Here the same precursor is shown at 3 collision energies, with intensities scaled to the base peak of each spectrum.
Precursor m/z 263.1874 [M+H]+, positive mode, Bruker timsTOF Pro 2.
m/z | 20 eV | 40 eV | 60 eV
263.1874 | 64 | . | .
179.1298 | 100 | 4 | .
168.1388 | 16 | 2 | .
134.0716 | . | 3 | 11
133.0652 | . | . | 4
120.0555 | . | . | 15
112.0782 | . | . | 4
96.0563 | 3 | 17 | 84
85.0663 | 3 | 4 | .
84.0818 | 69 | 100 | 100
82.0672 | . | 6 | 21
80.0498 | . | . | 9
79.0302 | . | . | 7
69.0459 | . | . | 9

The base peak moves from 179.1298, C9H15N4+, at the lowest energy to 84.0818, C5H10N+, at the highest.
1. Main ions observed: 179.1298 C9H15N4+, 168.1388 C10H18NO+, 134.0716 C7H8N3+, 120.0555 C6H6N3+, 96.0563 C4H6N3+, 84.0818 C5H10N+
2. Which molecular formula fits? C14H22N4O
3. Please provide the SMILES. CC(C)CC(=O)N1CCC(Nc2cnccn2)CC1
